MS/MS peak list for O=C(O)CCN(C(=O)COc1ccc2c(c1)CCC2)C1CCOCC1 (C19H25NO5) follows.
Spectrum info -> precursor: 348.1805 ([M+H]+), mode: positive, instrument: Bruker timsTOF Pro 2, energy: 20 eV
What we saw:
85.0650; 9 = C5H9O+
112.0397; 5 = C5H6NO2+
147.0811; 9 = C10H11O+
186.1137; 6 = C9H16NO3+
204.1029; 18 = C12H14NO2+
216.1032; 8 = C13H14NO2+
246.1132; 100 = C14H16NO3+
258.1126; 17 = C15H16NO3+
264.1238; 63 = C14H18NO4+
276.1234; 9 = C15H18NO4+
330.1704; 19 = C19H24NO4+
348.1805; 33 = C19H26NO5+
